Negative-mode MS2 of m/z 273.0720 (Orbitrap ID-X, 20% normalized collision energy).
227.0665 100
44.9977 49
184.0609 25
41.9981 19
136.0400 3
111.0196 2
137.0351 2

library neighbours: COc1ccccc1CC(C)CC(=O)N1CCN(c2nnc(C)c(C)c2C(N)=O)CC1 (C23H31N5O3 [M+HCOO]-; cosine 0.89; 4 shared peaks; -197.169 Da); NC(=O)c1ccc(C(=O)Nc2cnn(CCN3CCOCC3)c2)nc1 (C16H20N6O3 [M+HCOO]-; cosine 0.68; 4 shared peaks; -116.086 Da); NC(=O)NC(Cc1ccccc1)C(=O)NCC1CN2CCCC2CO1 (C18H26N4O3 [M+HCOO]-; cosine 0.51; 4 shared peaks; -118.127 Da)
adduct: [M+HCOO]-
formula: C9H12N2O5
np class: Carbohydrates > Nucleosides
smiles: C1(CO)OC(n2ccc(=O)[nH]c2=O)CC1O
name: 2'-DEOXYURIDINE
reported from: Homo sapiens, Escherichia coli
